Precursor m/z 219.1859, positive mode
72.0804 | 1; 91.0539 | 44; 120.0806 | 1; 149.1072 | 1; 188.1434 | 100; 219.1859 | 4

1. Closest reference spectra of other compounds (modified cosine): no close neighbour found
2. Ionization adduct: [M+H]+
3. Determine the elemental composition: C14H22N2
4. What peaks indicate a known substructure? 91.0539 = benzyl/tropylium
5. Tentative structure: CNC1CN(Cc2ccccc2)CCC1C
6. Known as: 1-BENZYL-N,4-DIMETHYLPIPERIDIN-3-AMINE
7. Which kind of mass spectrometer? Orbitrap ID-X
8. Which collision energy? 30% (normalized)
